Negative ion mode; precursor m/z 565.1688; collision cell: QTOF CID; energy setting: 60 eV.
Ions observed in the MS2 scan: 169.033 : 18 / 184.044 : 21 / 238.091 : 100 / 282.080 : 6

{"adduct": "[2M-H]-", "formula": "C13H17NO4S", "groups": "carboxylic acid, sulfonamide, benzene ring, pyrrolidine", "smiles": "Cc1ccc(S(=O)(=O)N2CCC(C(=O)O)C2)cc1C"}
